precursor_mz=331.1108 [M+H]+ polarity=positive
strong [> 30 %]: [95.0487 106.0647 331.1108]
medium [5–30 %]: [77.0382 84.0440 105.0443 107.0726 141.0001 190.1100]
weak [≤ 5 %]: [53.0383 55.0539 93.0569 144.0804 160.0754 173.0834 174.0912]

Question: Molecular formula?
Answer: C17H18N2O3S
Question: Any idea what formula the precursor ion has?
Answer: C17H19N2O3S+
Question: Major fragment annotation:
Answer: 190.1100 C11H14N2O+; 144.0804 C10H10N+; 141.0001 C6H5O2S+; 107.0726 C7H9N+; 106.0647 C7H8N+; 93.0569 C6H7N+; 84.0440 C4H6NO+; 77.0382 C6H5+
Question: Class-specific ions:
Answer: 77.0382 = phenyl
Question: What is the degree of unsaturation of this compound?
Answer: 10
Question: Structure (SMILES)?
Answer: O=C1CC(CNS(=O)(=O)c2ccccc2)CN1c1ccccc1
Question: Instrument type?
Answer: Orbitrap ID-X
Question: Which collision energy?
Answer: merged NCE 20/45/60
